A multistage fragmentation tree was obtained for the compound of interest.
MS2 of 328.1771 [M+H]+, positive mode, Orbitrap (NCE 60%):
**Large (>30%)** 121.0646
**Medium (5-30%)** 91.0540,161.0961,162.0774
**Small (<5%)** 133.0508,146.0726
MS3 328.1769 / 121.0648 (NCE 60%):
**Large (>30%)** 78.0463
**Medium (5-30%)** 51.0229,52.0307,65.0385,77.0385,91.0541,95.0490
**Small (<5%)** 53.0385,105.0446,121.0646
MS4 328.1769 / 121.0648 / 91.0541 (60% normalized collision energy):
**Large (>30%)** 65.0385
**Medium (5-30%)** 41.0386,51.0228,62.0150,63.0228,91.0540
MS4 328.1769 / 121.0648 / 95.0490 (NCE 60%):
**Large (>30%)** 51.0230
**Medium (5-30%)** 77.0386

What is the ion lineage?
C17H22N5O2+, minus C9H13N5O gives C8H9O+, minus CH2O gives C7H7+
C17H22N5O2+, minus C9H13N5O gives C8H9O+, minus C2H2 gives C6H7O+
1. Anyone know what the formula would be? C17H21N5O2
2. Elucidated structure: COc1ccc(CC(C)(O)CNc2ncnc3c2ncn3C)cc1
